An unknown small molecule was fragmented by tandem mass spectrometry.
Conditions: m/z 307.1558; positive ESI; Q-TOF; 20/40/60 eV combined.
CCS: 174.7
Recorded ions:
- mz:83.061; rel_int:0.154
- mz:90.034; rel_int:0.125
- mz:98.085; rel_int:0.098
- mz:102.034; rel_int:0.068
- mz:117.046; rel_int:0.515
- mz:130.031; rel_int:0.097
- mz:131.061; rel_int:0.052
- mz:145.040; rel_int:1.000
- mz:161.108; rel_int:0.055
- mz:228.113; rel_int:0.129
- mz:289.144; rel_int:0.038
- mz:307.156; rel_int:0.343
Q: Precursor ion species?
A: [M+H]+
Q: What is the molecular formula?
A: C18H18N4O
Q: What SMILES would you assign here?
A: O=C(Nc1ccccc1N1CCCC1)c1ccc2[nH]cnc2c1
